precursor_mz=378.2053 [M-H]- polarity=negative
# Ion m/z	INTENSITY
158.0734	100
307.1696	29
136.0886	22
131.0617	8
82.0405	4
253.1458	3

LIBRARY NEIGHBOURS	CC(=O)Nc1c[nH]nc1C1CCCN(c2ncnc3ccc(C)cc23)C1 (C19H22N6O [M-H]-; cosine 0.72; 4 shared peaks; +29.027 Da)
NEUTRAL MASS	379.2121
FORMULA	C20H25N7O
PRECURSOR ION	C20H24N7O-
FRAGMENTS	307.1696 C17H19N6-; 158.0734 C9H8N3-; 136.0886 C7H10N3-; 131.0617 C8H7N2-; 82.0405 C3H4N3-
SMILES	CCNC(=O)Nc1c[nH]nc1C1CCCN(c2ncnc3ccc(C)cc23)C1
INSTRUMENT	Bruker timsTOF Pro 2
COLLISION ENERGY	40 eV
CCS	192.5
